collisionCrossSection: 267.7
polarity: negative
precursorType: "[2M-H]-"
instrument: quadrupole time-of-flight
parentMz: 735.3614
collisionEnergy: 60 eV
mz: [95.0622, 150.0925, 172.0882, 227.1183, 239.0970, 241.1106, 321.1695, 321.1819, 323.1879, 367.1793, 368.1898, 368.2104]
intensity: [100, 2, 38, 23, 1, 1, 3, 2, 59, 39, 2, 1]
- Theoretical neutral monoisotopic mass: 368.1848
- Which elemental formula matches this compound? C20H24N4O3
- Best-matching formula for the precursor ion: C40H47N8O6-
- Assigned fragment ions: 367.1793 C20H23N4O3-, 323.1879 C19H23N4O-, 227.1183 C14H15N2O-, 172.0882 C10H10N3-, 95.0622 C5H7N2-
- What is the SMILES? c1nc(-n2nc(C)cc2C)ccc1C(=O)N1C(C(=O)O)CC2CCCCC21
